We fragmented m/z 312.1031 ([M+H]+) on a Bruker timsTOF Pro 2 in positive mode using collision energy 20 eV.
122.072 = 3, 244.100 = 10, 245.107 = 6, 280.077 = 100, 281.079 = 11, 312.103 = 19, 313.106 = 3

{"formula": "C13H15ClFN5O", "fragments": "280.077 C12H12ClFN5+, 245.107 C12H12FN5+, 244.100 C12H11FN5+", "smiles": "COCc1nc2n(n1)CC(Nc1c(F)cncc1Cl)CC2", "name": "3-chloro-5-fluoro-N-[2-(methoxymethyl)-5H,6H,7H,8H-[1,2,4]triazolo[1,5-a]pyridin-6-yl]pyridin-4-amine"}
